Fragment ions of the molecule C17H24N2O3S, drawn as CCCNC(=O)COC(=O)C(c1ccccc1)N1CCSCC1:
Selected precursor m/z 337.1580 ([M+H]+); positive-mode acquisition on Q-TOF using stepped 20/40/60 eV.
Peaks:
strong (>30%): 192.085 [C11H14NS+] 337.158 [C17H25N2O3S+]
medium (5-30%): 100.076 [C5H10NO+] 136.022 164.053 [C9H10NS+] 194.082 [C10H12NO3+] 234.113 [C13H16NO3+]
weak (<5%): 91.054 [C7H7+]
CCS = 179.7
